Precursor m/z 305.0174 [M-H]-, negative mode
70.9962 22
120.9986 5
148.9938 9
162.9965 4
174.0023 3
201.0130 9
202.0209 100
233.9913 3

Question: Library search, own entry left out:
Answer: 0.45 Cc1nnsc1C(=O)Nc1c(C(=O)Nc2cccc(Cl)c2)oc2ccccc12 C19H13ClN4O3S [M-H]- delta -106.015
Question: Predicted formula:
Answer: C12H10N4O2S2
Question: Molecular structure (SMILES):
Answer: COc1ccc2nc(NC(=O)c3snnc3C)sc2c1
Question: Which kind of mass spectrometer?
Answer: Bruker timsTOF Pro 2
Question: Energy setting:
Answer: 40 eV
Question: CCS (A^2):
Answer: 168.4
